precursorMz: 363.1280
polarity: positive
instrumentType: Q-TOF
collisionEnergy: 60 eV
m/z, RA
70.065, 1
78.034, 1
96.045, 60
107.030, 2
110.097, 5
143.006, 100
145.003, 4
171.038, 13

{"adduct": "[M+H]+", "neutral_mass": "362.1197", "precursor_ion": "C19H21ClFN2O2+", "fragments": "171.038 C9H9ClF+; 110.097 C7H12N+; 96.045 C5H6NO+", "formula": "C19H20ClFN2O2", "rdbe": "10", "groups": "amide; benzene ring; pyridine; pyrrolidine; aryl fluoride; aryl chloride", "smiles": "CC(C)(C(=O)N1CCC(Oc2cccnc2)C1)c1ccc(Cl)cc1F"}
